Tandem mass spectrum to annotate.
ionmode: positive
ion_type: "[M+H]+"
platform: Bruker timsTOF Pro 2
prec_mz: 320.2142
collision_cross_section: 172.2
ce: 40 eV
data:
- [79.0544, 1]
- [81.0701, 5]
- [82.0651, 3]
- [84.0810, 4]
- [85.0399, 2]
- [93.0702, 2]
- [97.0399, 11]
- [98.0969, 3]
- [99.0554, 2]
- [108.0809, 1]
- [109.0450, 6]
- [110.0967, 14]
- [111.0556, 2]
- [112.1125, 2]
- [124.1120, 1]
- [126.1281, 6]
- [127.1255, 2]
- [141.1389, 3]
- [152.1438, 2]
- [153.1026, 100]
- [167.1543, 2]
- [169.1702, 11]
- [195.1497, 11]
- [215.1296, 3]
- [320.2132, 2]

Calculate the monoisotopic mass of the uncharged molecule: 319.2060
The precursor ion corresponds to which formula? C18H27FN3O+
Major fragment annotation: 195.1497 C11H19N2O+, 169.1702 C10H21N2+, 153.1026 C8H13N2O+, 110.0967 C7H12N+, 97.0399 C4H5N2O+
Which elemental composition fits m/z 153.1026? C8H13N2O+
Which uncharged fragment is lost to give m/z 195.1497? C7H8FN
List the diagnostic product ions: 109.0450 = fluorobenzyl
Top-ranked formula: C18H26FN3O
Ring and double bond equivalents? 7
What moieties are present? tertiary amine, urea, benzene ring, pyrrolidine, aryl fluoride
Annotation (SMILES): CC(C)N1C2CCC1CN(C(=O)NCc1cccc(F)c1)CC2
